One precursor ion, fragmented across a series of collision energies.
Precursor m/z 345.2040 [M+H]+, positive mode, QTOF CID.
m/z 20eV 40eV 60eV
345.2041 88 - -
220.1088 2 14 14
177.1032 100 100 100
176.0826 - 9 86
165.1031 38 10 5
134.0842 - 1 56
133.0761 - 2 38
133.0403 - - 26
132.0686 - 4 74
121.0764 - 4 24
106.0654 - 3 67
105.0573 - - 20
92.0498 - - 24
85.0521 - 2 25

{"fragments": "220.1088 C11H14N3O2+, 177.1032 C10H13N2O+, 176.0826 C9H10N3O+, 165.1031 C9H13N2O+, 134.0842 C8H10N2+, 133.0761 C8H9N2+, 133.0403 C7H5N2O+, 132.0686 C8H8N2+", "formula": "C17H24N6O2", "smiles": "c1(CNC(=O)NCCc2cnn(C)c2)ccc(N2CCOCC2)nc1", "name": "3-[2-(1-methyl-1H-pyrazol-4-yl)ethyl]-1-{[6-(morpholin-4-yl)pyridin-3-yl]methyl}urea"}
